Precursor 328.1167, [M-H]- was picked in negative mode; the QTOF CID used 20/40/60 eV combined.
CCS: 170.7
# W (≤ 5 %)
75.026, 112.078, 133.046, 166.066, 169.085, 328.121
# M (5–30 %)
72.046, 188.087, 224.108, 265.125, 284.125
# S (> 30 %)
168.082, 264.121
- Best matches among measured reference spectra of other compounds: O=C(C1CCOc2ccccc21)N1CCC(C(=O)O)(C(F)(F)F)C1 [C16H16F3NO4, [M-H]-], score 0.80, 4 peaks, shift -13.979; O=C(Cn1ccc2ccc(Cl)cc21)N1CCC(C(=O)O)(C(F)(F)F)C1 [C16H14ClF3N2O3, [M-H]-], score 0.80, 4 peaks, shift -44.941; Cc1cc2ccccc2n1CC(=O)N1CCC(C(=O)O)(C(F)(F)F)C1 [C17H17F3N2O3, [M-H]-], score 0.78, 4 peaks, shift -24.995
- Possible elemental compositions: C16H18F3NO3 (+0.3 ppm), C11H24FN3O3S2 (-1.0 ppm), C9H24ClN7S2 (+5.1 ppm); 50 CHNOPSFCl formulas within 10 ppm
- Composition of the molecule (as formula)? C16H18F3NO3
- Precursor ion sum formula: C16H17F3NO3-
- Equivalents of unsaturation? 7
- SMILES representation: CC(C(=O)O)C(=O)NC1CCCC1c1ccccc1C(F)(F)F
- What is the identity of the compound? 2-methyl-2-({2-[2-(trifluoromethyl)phenyl]cyclopentyl}carbamoyl)acetic acid
